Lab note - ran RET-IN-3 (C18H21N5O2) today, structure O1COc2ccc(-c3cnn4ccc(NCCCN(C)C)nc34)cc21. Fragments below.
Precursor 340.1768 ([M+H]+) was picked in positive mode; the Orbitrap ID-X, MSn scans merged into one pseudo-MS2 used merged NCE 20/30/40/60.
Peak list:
{295.119 1.000 <C16H15N4O2+>; 209.082 0.706 <C12H9N4+>; 267.088 0.459 <C14H11N4O2+>; 237.077 0.330 <C13H9N4O+>; 58.065 0.164 <C3H8N+>; 340.177 0.140 <C18H22N5O2+>; 86.096 0.118 <C5H12N+>; 239.093 0.057 <C13H11N4O+>; 182.072 0.056 <C11H8N3+>; 210.067 0.055 <C12H8N3O+>; 208.075 0.053; 254.080 0.042 <C13H10N4O2+>; 181.064 0.042; 66.034 0.040 <C4H4N+>; 155.060 0.040; 180.056 0.035 <C11H6N3+>; 54.034 0.032 <C3H4N+>; 129.045 0.028; 238.062 0.024 <C13H8N3O2+>; 237.113 0.022 <C14H13N4+>}
